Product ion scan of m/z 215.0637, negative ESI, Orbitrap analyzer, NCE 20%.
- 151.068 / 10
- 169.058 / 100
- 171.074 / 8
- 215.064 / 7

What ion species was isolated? [M-H]-
What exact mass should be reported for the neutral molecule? 216.0710
Q: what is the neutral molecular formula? C9H10F2N2O2
Product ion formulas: 171.074 C8H9F2N2-; 169.058 C8H7F2N2-; 151.068 C8H8FN2-
What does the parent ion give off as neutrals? CO2 (carbon dioxide) to 171.074; CH2O2 (formic acid (or H2O + CO)) to 169.058
Which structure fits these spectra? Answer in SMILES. O=C(O)c1c(C(F)F)nc2n1CCCC2
